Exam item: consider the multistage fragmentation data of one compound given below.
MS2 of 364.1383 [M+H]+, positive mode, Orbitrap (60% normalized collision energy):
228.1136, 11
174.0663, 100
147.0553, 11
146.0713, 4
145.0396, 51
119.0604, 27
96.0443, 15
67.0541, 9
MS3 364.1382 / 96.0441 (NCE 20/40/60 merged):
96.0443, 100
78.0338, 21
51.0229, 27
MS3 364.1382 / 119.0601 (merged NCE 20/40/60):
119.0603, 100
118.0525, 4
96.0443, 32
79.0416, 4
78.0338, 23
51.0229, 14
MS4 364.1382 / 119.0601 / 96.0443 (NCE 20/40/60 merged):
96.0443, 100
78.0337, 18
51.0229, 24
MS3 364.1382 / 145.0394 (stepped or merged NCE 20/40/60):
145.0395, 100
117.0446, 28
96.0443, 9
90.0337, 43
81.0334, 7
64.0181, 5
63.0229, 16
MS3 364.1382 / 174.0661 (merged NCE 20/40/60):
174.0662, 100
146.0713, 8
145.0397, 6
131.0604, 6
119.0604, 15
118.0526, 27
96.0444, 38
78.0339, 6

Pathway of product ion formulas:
C17H17F3N5O+, minus C12H11F3N4 gives C5H6NO+
C17H17F3N5O+, minus C10H10F3N3O gives C7H7N2+
C17H17F3N5O+, minus C9H12F3N3 gives C8H5N2O+
C17H17F3N5O+, minus C8H9F3N2 gives C9H8N3O+
1. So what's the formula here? C17H16F3N5O
2. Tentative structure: O=C(c1cnc2ccccn12)N1CCC(n2ccc(C(F)(F)F)n2)CC1
